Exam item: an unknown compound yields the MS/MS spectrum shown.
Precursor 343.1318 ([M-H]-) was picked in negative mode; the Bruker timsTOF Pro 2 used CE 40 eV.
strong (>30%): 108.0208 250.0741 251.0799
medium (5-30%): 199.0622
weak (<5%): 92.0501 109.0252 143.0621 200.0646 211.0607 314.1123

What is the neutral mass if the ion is [M-H]-? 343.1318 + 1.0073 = 344.1391 Da.
Within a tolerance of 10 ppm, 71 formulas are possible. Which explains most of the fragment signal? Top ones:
C19H16N6O +1.5 ppm, 100%
C16H17FN6O2 -1.8 ppm, 100%
C14H16F4N6 +5.3 ppm, 100%
Explained-intensity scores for C19H16N6O and C14H16F4N6 are indistinguishable; the molecular formula is C19H16N6O (+1.5 ppm, RDBE 15).
Subformula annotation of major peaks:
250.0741 C13H8N5O-, loss of C6H7N
199.0622 C10H7N4O-, loss of C9H8N2
108.0208 C4H2N3O-, loss of C15H13N3
Fragments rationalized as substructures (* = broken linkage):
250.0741 *n1ccc(NC(=O)c2cccc(-n3cccn3)c2)n1
199.0622 *C(=O)Nc1ccn(Cc2ccncc2)n1
108.0208 *C(=O)Nc1ccn(*)n1
These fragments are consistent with 3-(1H-pyrazol-1-yl)-N-{1-[(pyridin-4-yl)methyl]-1H-pyrazol-3-yl}benzamide, C19H16N6O (O=C(Nc1ccn(Cc2ccncc2)n1)c1cccc(-n2cccn2)c1).
